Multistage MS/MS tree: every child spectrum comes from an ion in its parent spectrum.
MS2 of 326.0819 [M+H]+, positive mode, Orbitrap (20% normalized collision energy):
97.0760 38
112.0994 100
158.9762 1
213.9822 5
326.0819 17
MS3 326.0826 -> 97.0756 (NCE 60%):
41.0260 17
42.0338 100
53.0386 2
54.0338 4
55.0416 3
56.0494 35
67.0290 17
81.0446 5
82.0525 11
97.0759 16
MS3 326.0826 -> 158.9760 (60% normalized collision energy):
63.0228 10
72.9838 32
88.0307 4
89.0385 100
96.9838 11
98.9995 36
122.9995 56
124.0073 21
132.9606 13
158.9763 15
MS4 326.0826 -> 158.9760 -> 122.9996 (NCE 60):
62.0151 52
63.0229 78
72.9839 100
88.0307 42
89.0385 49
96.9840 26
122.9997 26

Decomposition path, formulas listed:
C15H18Cl2N3O+ -(C10H9Cl2NO)-> C5H9N2+
C15H18Cl2N3O+ -(C8H13N3O)-> C7H5Cl2+ -(ClH)-> C7H4Cl+
{"formula": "C15H17Cl2N3O", "smiles": "C(#N)C(c1ccc(Cl)c(Cl)c1OC)N1N=C(C)CC1(C)C"}
